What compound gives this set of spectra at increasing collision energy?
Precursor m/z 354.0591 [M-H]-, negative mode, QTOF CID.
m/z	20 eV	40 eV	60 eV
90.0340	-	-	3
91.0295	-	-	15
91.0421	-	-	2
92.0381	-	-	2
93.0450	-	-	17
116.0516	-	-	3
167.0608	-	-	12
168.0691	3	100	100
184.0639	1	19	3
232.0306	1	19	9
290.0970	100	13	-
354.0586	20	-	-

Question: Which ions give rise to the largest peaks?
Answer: 232.0306 C11H8N2O2S-, 93.0450 C5H5N2-, 91.0295 C5H3N2-
Question: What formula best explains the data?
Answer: C14H17N3O4S2
Question: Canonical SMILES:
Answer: CCN(C)S(=O)(=O)c1ccc(S(=O)(=O)Nc2ccccn2)cc1
Question: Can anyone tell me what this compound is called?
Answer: N1-ethyl-N1-methyl-N4-(pyridin-2-yl)benzene-1,4-disulfonamide
